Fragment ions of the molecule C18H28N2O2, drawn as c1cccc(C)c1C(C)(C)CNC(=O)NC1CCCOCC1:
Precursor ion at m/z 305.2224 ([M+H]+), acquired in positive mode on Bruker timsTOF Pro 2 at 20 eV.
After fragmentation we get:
81.0698, 12%
99.0807, 36%
116.1074, 100%
164.1439, 2%
305.2227, 23%
